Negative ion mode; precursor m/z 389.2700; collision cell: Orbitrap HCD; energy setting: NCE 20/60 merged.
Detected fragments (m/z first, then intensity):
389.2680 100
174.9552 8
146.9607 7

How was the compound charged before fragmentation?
[M-H]-
Formulas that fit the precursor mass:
C24H38O4 (+0.7 ppm), C15H32F2N10 (-1.7 ppm), C25H39FS (+4.2 ppm); 13 CHNOPSFCl formulas within 5 ppm
Composition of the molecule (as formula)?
C24H38O4
Calculated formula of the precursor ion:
C24H37O4-
